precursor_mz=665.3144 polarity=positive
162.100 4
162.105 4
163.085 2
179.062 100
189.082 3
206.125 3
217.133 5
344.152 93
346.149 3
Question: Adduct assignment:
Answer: [2M+Na]+
Question: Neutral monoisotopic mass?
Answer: 321.1623
Question: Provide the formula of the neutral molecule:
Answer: C15H23N5OS
Question: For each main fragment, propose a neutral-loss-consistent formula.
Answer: 344.152 C15H23N5NaOS+; 179.062 C7H12N2NaS+; 162.100 C7H13N3Na+
Question: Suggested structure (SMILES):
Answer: CCn1nc(C)c(NC(=O)NCCc2nc(C)c(C)s2)c1C
Question: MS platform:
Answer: Bruker timsTOF Pro 2
Question: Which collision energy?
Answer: 60 eV
Question: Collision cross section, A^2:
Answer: 265.8
